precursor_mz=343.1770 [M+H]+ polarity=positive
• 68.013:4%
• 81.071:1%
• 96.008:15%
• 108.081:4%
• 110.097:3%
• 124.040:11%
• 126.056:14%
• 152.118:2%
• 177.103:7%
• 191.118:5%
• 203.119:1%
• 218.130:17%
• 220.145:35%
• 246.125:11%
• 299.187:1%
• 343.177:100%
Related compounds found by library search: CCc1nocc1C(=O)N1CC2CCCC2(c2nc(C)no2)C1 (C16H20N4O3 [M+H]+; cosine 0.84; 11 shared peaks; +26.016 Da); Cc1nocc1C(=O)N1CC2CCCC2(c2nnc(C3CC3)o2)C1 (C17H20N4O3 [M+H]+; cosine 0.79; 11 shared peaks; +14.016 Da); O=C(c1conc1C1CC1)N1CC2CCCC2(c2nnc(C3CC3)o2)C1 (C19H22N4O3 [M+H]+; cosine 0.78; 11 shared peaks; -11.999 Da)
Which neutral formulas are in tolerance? C18H22N4O3 (+1.6 ppm), C17H26O7 (+5.5 ppm), C18H22F4N2 (-6.4 ppm); 49 CHNOPSFCl formulas within 10 ppm
Which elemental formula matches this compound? C18H22N4O3
Which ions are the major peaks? 220.145 C12H18N3O+; 218.130 C12H16N3O+; 96.008 C4H2NO2+
For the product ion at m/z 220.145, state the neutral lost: C6H5NO2
Substructures: amide, pyrrolidine
Structural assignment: CCc1nocc1C(=O)N1CC2CCCC2(c2nnc(C3CC3)o2)C1
Which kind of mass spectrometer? Bruker timsTOF Pro 2
Collision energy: stepped 20/40/60 eV
Collision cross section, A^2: 181.9
